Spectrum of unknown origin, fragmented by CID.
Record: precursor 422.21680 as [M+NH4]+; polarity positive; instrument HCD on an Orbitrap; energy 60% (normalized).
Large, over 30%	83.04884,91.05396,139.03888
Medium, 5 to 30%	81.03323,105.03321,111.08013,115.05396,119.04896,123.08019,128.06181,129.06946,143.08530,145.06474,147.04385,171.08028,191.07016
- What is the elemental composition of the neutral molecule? C22H28O7
- Identified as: Asteltoxin C
- SMILES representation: COc1cc(=O)oc(C=CC=CC=CC2OC3OC(C)C(C)(O)C3(C)C2O)c1C
